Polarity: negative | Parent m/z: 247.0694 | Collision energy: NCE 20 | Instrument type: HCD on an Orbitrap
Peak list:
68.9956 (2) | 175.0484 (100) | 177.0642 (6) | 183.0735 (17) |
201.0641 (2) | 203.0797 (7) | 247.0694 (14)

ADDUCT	[M-H]-
FORMULA	C10H11F3N2O2
SMILES	CC(C(=O)O)n1nc(C(F)(F)F)cc1C1CC1
